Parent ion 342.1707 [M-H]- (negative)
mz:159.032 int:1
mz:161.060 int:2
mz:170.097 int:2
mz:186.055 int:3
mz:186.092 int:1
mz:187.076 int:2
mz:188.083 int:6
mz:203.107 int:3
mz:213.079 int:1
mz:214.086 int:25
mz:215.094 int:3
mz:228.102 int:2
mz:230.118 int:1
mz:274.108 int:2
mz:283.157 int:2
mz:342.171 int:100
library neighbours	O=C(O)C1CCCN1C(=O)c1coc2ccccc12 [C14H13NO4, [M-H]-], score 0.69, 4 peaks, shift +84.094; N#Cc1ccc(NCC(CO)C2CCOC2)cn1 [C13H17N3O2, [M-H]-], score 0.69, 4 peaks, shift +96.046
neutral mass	343.1784
candidate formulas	C20H25NO4 (-1.1 ppm), C15H25F4NO3 (+2.7 ppm), C13H22FN7O3 (+3.4 ppm), C17H26FNO5 (-4.4 ppm); 20 CHNOPSFCl formulas within 5 ppm
formula	C20H25NO4
fragments	215.094 C13H13NO2-, 214.086 C13H12NO2-, 188.083 C12H12O2-
class	Anisoles
smiles	COc1ccc(C2(C#N)CCC(C(=O)O)CC2)cc1OC1CCCC1
name	Cilomilast
instrument	Orbitrap ID-X
collision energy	NCE 20/45/60 merged
